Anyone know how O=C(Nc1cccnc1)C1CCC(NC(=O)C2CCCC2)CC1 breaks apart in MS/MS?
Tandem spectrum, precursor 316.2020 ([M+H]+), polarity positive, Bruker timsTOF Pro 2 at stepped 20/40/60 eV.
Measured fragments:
tall (above 30% of base peak)	95.061 [C5H7N2+], 126.092 [C7H12NO+], 203.118 [C12H15N2O+], 220.145 [C12H18N3O+], 316.202 [C18H26N3O2+]
medium (5-30%)	69.070 [C5H9+], 78.034 [C5H4N+], 121.040 [C6H5N2O+]
